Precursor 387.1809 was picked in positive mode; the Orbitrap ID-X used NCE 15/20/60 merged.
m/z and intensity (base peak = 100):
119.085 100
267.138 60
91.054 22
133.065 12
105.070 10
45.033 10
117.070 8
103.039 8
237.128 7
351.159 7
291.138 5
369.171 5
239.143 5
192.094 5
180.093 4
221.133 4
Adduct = [M+H]+
Formula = C22H26O6
Fragments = 267.138 C18H19O2+; 133.065 C9H9O+; 119.085 C9H11+; 105.070 C8H9+; 91.054 C7H7+
Diagnostic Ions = 91.054 = benzyl/tropylium
Name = Tofogliflozin
Smiles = CCc1ccc(Cc2ccc3c(c2)C2(OC3)OC(CO)C(O)C(O)C2O)cc1
